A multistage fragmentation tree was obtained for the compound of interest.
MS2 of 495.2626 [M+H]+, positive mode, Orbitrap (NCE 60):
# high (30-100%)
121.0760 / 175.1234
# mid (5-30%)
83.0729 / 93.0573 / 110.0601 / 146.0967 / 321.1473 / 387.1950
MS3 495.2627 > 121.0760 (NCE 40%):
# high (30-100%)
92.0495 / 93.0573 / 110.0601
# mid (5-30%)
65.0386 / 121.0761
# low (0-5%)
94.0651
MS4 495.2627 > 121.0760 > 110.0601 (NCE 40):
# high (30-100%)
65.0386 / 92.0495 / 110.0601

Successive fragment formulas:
C28H31N8O+ -(C21H22N6O)-> C7H9N2+
Q: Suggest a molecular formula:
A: C28H30N8O
Q: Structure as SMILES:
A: c1cncc(CN2CCC(n3ncc4c(N5CCOCC5)nc(-c5ccc6[nH]ccc6c5)nc43)CC2)c1
